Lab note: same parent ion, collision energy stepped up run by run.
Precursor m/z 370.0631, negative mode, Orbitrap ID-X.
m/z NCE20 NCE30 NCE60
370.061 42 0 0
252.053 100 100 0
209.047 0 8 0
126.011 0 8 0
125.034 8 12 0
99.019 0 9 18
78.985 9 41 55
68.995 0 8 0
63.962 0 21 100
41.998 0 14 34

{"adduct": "[M-H]-", "fragments": "41.998 CNO-", "formula": "C15H18ClN3O4S", "smiles": "O=C(CN1CCN(c2cccc(Cl)c2)C1=O)NC1CCS(=O)(=O)C1"}
